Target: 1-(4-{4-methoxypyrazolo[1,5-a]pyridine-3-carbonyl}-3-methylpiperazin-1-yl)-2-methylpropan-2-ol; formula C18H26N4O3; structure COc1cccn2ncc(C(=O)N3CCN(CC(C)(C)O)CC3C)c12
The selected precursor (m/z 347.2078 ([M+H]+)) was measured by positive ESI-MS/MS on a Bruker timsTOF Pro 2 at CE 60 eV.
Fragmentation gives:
# +++, > 30 %
160.028 [C8H4N2O2+], 175.051 [C9H7N2O2+]
# ++, 5–30 %
104.038 [C6H4N2+], 132.033 [C7H4N2O+]
# +, ≤ 5 %
77.027 [C5H3N+], 92.051 [C6H6N+], 120.045 [C7H6NO+]
